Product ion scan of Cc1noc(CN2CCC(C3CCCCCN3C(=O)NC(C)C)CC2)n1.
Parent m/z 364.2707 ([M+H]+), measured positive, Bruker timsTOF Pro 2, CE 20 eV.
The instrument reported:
- (364.271, 100) "C19H34N5O2+"
- (280.238, 87) "C16H30N3O+"
- (305.197, 19) "C16H25N4O2+"
- (279.218, 6) "C15H27N4O+"
- (195.186, 4) "C12H23N2+"
Ion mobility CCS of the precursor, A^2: 189.4
